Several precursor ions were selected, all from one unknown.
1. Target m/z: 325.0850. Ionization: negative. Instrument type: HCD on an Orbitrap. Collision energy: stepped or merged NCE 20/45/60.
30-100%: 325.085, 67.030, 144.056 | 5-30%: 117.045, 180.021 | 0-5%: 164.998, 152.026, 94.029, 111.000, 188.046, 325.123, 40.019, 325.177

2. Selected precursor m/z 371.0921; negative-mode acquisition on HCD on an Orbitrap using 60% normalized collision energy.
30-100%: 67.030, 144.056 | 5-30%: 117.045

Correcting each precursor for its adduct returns 326.0923 from 325.0850 as [M-H]-; 326.0939 from 371.0921 as [M+HCOO]-.
1. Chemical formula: C17H15ClN4O
2. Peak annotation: from the [M+HCOO]- precursor, 117.045 C7H5N2-, 67.030 C3H3N2-
3. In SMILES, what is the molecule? CC(NC(=O)c1ccc(-n2cccn2)nc1)c1ccc(Cl)cc1
